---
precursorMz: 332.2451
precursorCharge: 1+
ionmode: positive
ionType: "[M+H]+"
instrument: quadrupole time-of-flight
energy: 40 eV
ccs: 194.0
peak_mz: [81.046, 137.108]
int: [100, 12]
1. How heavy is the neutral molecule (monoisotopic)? 331.2372
2. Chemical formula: C18H29N5O
3. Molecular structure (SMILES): C1CN(Cc2cnn(C(C)(C)C)c2)CCN1Cc1c(C)noc1C
